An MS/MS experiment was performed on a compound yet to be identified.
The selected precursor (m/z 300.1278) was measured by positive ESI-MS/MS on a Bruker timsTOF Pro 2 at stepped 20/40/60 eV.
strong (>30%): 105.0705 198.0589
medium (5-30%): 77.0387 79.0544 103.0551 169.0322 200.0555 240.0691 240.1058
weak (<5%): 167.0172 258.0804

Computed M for [M+H]+: 300.1278 - 1.0073 = 299.1205
10 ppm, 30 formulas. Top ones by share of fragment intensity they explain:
C12H18FN5OS -3.6 ppm, 95%
C14H21NO4S +4.7 ppm, 98%
C15H14FN5O +7.6 ppm, 98%
C17H15F2N3 -9.6 ppm, 94%
C15H14FN5O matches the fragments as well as C14H21NO4S; still, the formula is C14H21NO4S (+4.7 ppm, RDBE 5).
Which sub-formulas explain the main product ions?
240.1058 C12H18NO2S+, loss of acetic acid (C2H4O2)
240.0691 C11H14NO3S+, loss of C3H8O
198.0589 C9H12NO2S+, loss of C5H10O2
169.0322 C8H9O2S+, loss of C6H13NO2
105.0705 C8H9+, loss of C6H13NO4S
103.0551 C8H7+, loss of C6H15NO4S
79.0544 C6H7+, loss of C8H15NO4S
77.0387 C6H5+, loss of C8H17NO4S; phenyl
The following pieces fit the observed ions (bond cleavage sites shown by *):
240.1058 *CN(C(C)C)S(=O)(=O)c1ccccc1CC
240.0691 *C(=O)CCN(*)S(=O)(=O)c1ccccc1CC
169.0322 *S(=O)(=O)c1ccccc1CC
105.0705 *c1ccccc1CC
Annotation: CCc1ccccc1S(=O)(=O)N(CCC(=O)O)C(C)C, C14H21NO4S
